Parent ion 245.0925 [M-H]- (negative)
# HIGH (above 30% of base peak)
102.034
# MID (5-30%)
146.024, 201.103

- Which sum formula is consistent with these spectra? C13H14N2O3
- State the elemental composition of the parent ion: C13H13N2O3-
- Determine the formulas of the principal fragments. 201.103 C12H13N2O-
- Moieties: carboxylic acid, benzene ring
- Compound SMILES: CC(C)Cn1nc(C(=O)O)c2ccccc2c1=O
- Instrument: Orbitrap ID-X
- Energy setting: NCE 20
